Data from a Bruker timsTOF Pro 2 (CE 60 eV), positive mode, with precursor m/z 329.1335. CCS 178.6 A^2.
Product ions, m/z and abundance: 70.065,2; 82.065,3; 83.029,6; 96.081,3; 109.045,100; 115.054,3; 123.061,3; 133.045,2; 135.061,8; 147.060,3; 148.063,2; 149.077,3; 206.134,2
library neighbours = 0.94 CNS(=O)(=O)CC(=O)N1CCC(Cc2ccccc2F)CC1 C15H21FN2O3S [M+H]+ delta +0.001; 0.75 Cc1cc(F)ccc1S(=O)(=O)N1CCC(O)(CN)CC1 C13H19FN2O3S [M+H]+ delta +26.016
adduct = [M+H]+
neutral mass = 328.1257
formula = C15H21FN2O3S
fragments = 135.061 C9H8F+; 115.054 C9H7+; 109.045 C7H6F+
diagnostic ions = 109.045 = fluorobenzyl
smiles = CNS(=O)(=O)CC(=O)N1CCC(Cc2ccc(F)cc2)CC1
